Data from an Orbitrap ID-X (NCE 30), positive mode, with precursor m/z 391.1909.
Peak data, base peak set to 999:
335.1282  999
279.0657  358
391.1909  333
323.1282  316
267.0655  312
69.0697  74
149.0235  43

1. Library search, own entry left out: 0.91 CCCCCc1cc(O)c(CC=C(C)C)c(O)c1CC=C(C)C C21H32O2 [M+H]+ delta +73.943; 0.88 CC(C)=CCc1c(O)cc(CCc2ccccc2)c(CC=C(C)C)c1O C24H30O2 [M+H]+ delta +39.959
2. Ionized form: [M+H]+
3. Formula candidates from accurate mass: C20H29F3O2S (-1.1 ppm), C25H26O4 (+1.3 ppm), C16H33Cl2FN2O3 (-4.1 ppm), C20H26F4O3 (+4.7 ppm); 47 CHNOPSFCl formulas within 5 ppm
4. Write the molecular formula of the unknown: C25H26O4
5. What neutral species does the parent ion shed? C4H8 (butene) to 335.1282, C5H8 (isoprene (C5H8)) to 323.1282
6. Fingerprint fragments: 69.0697 = prenyl cation
7. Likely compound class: Isoflavonoids / Isoflav-2-enes
8. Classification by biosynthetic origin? Shikimates and Phenylpropanoids > Isoflavonoids
9. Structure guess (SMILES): CC(C)=CCc1cc(-c2coc3c(CC=C(C)C)c(O)ccc3c2=O)ccc1O
10. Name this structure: Erysubin f
11. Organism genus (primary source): Erythrina
